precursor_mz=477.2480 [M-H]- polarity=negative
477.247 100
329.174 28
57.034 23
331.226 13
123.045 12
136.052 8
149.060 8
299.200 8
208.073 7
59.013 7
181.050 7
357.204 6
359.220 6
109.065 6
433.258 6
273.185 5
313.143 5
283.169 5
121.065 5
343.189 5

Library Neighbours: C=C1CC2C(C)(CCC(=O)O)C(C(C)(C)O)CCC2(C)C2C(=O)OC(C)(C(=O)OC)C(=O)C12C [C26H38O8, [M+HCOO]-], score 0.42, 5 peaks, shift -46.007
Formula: C26H38O8
Fragments: 331.226 C21H31O3-; 329.174 C20H25O4-; 57.034 C3H5O-
Class: Lipids and lipid-like molecules > Fatty Acyls > Eicosanoids
Smiles: C=C1CC2C(C)(CCC(=O)O)C(C(C)(C)O)CCC2(C)C2(C(=O)OC)C(=O)C(C)(O)C(=O)C12C
Instrument: Orbitrap ID-X
Collision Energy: stepped or merged NCE 20/45/60
